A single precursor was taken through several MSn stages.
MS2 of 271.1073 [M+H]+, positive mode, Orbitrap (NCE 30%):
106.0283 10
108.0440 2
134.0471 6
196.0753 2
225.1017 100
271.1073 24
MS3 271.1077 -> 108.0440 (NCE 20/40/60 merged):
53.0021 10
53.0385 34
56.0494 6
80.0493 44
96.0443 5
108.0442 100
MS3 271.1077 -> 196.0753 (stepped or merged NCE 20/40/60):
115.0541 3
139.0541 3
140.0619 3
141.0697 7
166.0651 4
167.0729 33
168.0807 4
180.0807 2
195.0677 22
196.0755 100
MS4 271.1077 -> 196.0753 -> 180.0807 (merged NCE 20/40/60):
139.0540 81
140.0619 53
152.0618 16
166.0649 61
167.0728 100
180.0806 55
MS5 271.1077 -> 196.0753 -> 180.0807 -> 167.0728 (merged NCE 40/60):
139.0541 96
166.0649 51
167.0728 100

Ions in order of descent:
C15H15N2O3+ -(C9H9NO2)-> C6H6NO+
Q: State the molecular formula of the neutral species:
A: C15H14N2O3
Q: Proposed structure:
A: O=C(NC(Cc1ccccc1)C(=O)O)c1cccnc1
